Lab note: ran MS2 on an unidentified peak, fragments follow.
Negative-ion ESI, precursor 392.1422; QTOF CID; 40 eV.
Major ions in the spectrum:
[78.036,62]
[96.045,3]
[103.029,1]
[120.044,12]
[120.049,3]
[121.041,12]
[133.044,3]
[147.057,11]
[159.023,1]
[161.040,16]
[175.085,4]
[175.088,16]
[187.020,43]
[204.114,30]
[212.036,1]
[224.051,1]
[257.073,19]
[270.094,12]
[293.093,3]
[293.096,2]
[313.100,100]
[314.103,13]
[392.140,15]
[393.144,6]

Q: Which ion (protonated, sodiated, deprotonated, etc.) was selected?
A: [M-H]-
Q: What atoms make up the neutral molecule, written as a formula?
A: C22H20FN3O3
Q: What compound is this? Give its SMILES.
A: O=C(NC1CCN(C(=O)c2ccc(-c3ccc(F)cc3)o2)CC1)c1cccnc1
